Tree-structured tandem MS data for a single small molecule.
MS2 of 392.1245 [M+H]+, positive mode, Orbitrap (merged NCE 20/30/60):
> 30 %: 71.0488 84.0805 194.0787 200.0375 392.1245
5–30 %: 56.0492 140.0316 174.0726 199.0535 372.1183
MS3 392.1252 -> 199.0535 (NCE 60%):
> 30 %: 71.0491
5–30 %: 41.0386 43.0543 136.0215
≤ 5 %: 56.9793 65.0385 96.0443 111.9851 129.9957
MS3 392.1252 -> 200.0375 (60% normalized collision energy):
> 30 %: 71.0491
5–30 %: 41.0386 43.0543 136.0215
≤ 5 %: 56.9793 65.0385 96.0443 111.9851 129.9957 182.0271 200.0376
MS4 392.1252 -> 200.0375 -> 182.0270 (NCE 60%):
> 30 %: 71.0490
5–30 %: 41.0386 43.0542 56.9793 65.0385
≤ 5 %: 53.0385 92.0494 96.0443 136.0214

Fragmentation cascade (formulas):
C16H21F3N3O3S+ -(C8H10F3NO)-> C8H11N2O2S+
{"formula": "C16H20F3N3O3S", "smiles": "O=C(NC1CCN(C(=O)CC(F)(F)F)CC1)c1csc(C2CCCO2)n1"}
